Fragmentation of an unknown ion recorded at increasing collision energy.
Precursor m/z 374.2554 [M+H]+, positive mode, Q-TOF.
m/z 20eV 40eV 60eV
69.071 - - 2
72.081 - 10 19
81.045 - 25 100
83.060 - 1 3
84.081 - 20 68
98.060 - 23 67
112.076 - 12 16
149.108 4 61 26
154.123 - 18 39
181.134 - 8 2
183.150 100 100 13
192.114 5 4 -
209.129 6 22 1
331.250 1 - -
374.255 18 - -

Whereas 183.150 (C10H19N2O+) is the most intense fragment under gentle conditions, 81.045 (C4H5N2+) prevails under harsh ones.
What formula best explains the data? C20H31N5O2. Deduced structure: O=C(NCc1ccn(C2CCCC2)n1)N1CCCC(C(=O)N2CCCC2)C1.
